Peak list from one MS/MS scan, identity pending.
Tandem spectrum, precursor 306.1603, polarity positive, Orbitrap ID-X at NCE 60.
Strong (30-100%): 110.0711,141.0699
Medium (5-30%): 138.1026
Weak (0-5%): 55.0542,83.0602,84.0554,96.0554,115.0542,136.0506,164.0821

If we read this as [M+H]+, the neutral should be 306.1603 - 1.0073 = 305.1530 Da.
With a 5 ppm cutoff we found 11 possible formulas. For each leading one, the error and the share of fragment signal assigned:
C19H19N3O +0.7 ppm, 100%
C9H17F2N9O +2.0 ppm, 99%
C16H20FN3O2 -3.1 ppm, 100%
C7H22F2N7O2P -3.4 ppm, 60%
C17H24NO2P -4.7 ppm, 59%
Equal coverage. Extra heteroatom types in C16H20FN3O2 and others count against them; C19H19N3O stands (+0.7 ppm, RDBE 12).
Fragments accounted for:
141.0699 C11H9+, loss of C8H11N3O
138.1026 C7H12N3+, loss of C12H8O
136.0506 C6H6N3O+, loss of C13H14
110.0711 C5H8N3+, loss of C14H12O
Fragment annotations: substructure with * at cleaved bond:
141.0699 *Cc1ccc2ccccc2c1
138.1026 *Nc1cc(C2CCC2)[nH]n1
Spectrum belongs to CDK5 inhibitor 20-223 (C19H19N3O); structure given as O=C(Cc1ccc2ccccc2c1)Nc1cc(C2CCC2)[nH]n1.
